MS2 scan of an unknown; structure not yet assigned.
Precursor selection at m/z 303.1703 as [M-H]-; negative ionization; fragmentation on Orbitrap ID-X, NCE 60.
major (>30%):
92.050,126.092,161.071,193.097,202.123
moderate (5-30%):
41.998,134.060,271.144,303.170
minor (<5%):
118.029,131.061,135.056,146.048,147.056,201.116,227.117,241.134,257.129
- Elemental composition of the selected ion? C17H23N2O3-
- Assign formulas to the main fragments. 202.123 C13H16NO-, 193.097 C10H13N2O2-, 161.071 C9H9N2O-, 126.092 C7H12NO-, 92.050 C6H6N-
- Which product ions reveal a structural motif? 41.998 = cyanate
- what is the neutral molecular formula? C17H24N2O3
- SMILES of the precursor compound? COCCNC(=O)c1cccc(NC(=O)C2CCCCC2)c1
